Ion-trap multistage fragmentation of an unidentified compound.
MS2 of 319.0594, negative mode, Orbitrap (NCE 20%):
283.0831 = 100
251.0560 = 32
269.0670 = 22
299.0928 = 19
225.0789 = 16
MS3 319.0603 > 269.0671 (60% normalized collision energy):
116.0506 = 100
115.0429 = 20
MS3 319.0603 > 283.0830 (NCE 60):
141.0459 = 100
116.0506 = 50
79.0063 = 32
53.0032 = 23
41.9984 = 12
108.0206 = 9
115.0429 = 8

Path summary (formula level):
C14H12ClN4O3- -(CH3Cl)-> C13H9N4O3-
C14H12ClN4O3- -(ClH)-> C14H11N4O3-
Which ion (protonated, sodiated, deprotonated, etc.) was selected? [M+Cl]-. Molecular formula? C14H12N4O3. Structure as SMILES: COC(=O)c1[nH]ncc1NC(=O)c1ccc2cc[nH]c2c1.
